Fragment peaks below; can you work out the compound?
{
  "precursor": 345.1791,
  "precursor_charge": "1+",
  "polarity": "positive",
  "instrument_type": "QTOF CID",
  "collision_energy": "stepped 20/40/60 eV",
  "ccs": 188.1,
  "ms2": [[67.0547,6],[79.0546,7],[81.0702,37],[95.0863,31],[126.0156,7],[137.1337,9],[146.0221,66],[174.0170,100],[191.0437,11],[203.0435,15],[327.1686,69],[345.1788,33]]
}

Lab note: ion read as [M+H]+, so M = 345.1791 - 1.0073 = 344.1718 Da.
formula_candidates=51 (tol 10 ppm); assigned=C17H23F3N2O2; error=+1.9 ppm; rdbe=6
Product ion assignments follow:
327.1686 C17H22F3N2O+, loss of water (H2O)
203.0435 C8H6F3N2O+, loss of C9H18O
191.0437 C7H6F3N2O+, loss of C10H18O
174.0170 C7H3F3NO+, loss of C10H21NO
146.0221 C6H3F3N+, loss of C11H21NO2
137.1337 C10H17+, loss of C7H7F3N2O2
95.0863 C7H11+, loss of C10H13F3N2O2
81.0702 C6H9+, loss of C11H15F3N2O2
79.0546 C6H7+, loss of C11H17F3N2O2
Matched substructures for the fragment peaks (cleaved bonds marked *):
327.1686 *CC(CNC(=O)c1ccc(C(F)(F)F)nc1)CC1CCCCC1
203.0435 *CNC(=O)c1ccc(C(F)(F)F)nc1
191.0437 *NC(=O)c1ccc(C(F)(F)F)nc1
174.0170 *C(=O)c1ccc(C(F)(F)F)nc1
It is N-[2-(cyclohexylmethyl)-3-hydroxypropyl]-6-(trifluoromethyl)pyridine-3-carboxamide, C17H23F3N2O2; SMILES string C(NC(=O)c1ccc(C(F)(F)F)nc1)C(CO)CC1CCCCC1.
